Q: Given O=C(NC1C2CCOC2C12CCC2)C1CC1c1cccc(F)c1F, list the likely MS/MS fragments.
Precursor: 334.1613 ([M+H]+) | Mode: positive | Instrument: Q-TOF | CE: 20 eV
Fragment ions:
> 30 %	137.0968 / 334.1617
5–30 %	154.1232 / 181.0469 / 198.0736
≤ 5 %	79.0543 / 91.0546 / 107.0859 / 109.0652 / 109.1015 / 119.0860 / 136.1125
CCS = 178.8
